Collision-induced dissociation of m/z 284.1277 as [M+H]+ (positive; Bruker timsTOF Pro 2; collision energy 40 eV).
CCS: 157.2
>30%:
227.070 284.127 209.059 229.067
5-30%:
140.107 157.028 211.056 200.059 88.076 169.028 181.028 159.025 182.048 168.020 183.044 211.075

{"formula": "C12H18ClN5O", "groups": "tertiary amine, piperidine, morpholine, pyrimidine, aryl chloride", "smiles": "CN1CCOC2CCN(c3ncnc(N)c3Cl)CC21"}
